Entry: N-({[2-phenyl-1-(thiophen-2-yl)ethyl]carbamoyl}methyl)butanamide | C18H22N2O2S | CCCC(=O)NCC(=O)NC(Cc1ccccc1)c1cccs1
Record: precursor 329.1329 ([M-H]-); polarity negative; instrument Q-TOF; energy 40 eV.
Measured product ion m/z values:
strong (>30%): 73.0409 [C2H5N2O-] 86.0621 [C4H8NO-] 143.0837 [C6H11N2O2-] 168.0350 [C7H8N2OS-]
medium (5-30%): 83.0258 [C3H3N2O-] 118.0672 [C8H8N-] 125.0709 [C6H9N2O-] 126.0555 [C6H8NO2-] 168.0835 175.0875 [C10H11N2O-] 225.1005 238.0757 238.0822 239.0800 259.0889
weak (<5%): 82.9966 [C4H3S-] 144.0828 [C10H10N-] 202.0667 238.0904 [C12H16NO2S-]
Collision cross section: 183.3
